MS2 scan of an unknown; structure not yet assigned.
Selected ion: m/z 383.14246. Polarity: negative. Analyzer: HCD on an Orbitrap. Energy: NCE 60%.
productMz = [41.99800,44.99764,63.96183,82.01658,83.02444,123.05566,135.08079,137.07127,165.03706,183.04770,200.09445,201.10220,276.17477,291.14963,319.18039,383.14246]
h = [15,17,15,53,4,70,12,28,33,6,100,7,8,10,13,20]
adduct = [M-H]-
formula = C21H24N2O3S
smiles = Cc1cc(C)c(S(=O)(=O)Nc2cc3c4c(c2)C(C)C(=O)N4CCC3)c(C)c1
